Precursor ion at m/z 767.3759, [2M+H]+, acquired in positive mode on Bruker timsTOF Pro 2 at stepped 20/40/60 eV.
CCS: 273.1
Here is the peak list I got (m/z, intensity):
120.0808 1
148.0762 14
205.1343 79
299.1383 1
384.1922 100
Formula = C21H25N3O4
Fragments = 384.1922 C21H26N3O4+, 205.1343 C12H17N2O+, 148.0762 C9H10NO+
Smiles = CNC(=O)c1ccc(CN(C)C(C)C(=O)Nc2ccc3c(c2)OCCO3)cc1
Name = 4-[({1-[(2,3-dihydro-1,4-benzodioxin-6-yl)carbamoyl]ethyl}(methyl)amino)methyl]-N-methylbenzamide
